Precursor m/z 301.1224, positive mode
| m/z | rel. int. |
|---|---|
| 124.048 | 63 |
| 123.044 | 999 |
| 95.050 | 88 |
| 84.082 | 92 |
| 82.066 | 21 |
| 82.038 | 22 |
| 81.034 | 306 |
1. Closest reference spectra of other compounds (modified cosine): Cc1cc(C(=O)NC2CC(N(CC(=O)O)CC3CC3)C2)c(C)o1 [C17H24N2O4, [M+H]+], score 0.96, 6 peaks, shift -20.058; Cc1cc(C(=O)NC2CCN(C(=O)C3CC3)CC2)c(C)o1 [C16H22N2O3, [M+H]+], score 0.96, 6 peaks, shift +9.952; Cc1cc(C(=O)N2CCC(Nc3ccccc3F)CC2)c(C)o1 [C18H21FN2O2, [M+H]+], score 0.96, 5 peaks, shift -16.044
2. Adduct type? [M+H]+
3. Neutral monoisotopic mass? 300.1144
4. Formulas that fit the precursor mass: C13H20N2O4S (+2.5 ppm), C16H17ClN4 (+3.2 ppm), C11H22FO6P (+4.4 ppm), C9H20N2O9 (-5.9 ppm), C15H18F2O4 (-7.3 ppm); 43 CHNOPSFCl formulas within 10 ppm
5. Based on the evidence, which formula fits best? C13H20N2O4S
6. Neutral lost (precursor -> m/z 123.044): C6H14N2O2S
7. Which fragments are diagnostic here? 84.082 = tetrahydropyridinium (piperidine type)
8. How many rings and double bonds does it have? 5
9. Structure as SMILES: N(C(=O)c1cc(C)oc1C)C1CCN(S(C)(=O)=O)CC1
10. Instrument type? Bruker timsTOF Pro 2
11. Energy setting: 60 eV
12. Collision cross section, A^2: 166.6
